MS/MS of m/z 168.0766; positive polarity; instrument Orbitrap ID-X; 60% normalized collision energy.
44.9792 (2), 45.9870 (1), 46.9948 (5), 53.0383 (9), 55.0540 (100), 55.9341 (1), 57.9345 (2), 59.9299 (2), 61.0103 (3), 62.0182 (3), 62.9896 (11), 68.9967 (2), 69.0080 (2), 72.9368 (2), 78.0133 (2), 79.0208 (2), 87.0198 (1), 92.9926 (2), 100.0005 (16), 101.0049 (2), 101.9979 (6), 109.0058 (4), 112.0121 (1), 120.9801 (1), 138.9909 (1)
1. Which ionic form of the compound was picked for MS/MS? [M+H]+
2. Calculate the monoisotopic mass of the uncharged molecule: 167.0695
3. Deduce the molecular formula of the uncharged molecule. C7H9N3O2
4. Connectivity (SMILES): O=C(O)c1cn(CC2CC2)nn1
